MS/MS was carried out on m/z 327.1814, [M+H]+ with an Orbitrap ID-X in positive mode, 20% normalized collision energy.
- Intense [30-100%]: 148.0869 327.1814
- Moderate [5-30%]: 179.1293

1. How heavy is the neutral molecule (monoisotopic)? 326.1743
2. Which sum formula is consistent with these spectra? C18H22N4O2
3. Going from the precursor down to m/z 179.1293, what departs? C9H8O2
4. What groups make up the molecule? amide; methoxy; benzene ring
5. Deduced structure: COc1cccc(CC(=O)N(C)C2CN(c3ccc(C)nn3)C2)c1
